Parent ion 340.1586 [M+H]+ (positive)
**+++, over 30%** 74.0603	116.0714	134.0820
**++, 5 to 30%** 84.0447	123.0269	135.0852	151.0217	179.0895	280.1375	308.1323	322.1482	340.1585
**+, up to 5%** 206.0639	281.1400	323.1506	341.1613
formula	C17H25NO4S
groups	ester, amide, alcohol, methoxy, thioether, benzene ring
name	methyl 2-{2-[(4-tert-butylphenyl)sulfanyl]acetamido}-3-hydroxy-2-methylpropanoate
smiles	O(C)C(=O)C(C)(CO)NC(=O)CSc1ccc(C(C)(C)C)cc1
instrument	Bruker timsTOF Pro 2
collision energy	20/40/60 eV combined
ccs	182.1
